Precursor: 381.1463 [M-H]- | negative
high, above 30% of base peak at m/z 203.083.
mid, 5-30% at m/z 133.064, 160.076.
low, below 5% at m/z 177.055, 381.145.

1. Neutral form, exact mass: 382.1529
2. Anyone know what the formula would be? C21H22N2O5
3. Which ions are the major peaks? 203.083 C11H11N2O2-, 160.076 C10H10NO-, 133.064 C9H9O-
4. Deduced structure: COc1ccc(C(CC(=O)O)NC(=O)c2ccc3c(c2)CCN3C(C)=O)cc1
5. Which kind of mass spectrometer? Bruker timsTOF Pro 2
6. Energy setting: 40 eV
7. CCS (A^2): 206.6
